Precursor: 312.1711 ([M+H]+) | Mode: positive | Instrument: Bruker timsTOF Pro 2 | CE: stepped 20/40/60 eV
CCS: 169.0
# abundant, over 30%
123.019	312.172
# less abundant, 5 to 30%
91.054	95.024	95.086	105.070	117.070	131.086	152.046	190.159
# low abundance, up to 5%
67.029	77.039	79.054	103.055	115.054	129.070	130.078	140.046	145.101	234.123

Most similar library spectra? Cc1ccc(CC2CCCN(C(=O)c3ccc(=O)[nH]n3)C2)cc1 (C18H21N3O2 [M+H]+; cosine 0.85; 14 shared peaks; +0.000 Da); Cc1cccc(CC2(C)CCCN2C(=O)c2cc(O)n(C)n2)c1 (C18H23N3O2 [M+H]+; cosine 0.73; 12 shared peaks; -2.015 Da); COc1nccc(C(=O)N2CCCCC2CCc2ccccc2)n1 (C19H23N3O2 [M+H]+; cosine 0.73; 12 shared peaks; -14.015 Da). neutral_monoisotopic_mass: 311.1634. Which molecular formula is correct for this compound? C18H21N3O2. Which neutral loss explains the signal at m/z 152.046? C12H16. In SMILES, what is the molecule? [nH]1nc(C(=O)N2CCCC(C)(c3ccccc3)CC2)ccc1=O.
